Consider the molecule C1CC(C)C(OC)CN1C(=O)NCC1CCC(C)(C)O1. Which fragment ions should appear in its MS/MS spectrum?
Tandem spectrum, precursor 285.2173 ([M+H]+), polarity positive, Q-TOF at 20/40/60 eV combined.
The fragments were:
strong (>30%): 130.1236 [C7H16NO+] 156.1030 [C8H14NO2+] 285.2180 [C15H29N2O3+]
medium (5-30%): 82.0655 [C5H8N+] 88.0399 [C3H6NO2+] 96.0815 [C6H10N+] 98.0972 [C6H12N+] 112.1126 [C7H14N+] 267.2076 [C15H27N2O2+]
weak (<5%): 69.0703 [C5H9+] 70.0654 [C4H8N+] 79.0543 [C6H7+] 81.0704 [C6H9+] 83.0732 [C5H9N+] 84.0810 [C5H10N+] 95.0861 [C7H11+] 97.0893 [C6H11N+] 114.0557 [C5H8NO2+] 124.0763 [C7H10NO+]
